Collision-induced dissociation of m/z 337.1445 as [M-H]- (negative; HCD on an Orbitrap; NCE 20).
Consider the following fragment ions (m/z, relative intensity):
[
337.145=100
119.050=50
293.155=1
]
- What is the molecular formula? C21H22O4
- Identity: 4-Hydroxyderricin
- SMILES: COc1ccc(C(=O)C=Cc2ccc(O)cc2)c(O)c1CC=C(C)C
- Name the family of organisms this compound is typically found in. Apiaceae
